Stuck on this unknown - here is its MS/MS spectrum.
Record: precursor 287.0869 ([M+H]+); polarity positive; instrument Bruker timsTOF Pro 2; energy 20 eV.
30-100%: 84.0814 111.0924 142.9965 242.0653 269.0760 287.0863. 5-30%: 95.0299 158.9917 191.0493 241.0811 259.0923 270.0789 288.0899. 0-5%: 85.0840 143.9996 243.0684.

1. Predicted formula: C12H15FN2O3S
2. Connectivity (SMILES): O=C1NCCCCC1NS(=O)(=O)c1ccc(F)cc1
3. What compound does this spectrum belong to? 4-fluoro-N-(2-oxoazepan-3-yl)benzene-1-sulfonamide
